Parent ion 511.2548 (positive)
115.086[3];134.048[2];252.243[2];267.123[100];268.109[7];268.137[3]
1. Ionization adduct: [2M+Na]+
2. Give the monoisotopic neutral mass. 244.1324
3. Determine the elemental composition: C13H16N4O
4. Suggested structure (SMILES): c1nc(C#N)ccc1NC(C)CN1CCCC1=O
5. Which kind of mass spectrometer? Bruker timsTOF Pro 2
6. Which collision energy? stepped 20/40/60 eV
7. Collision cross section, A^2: 213.5
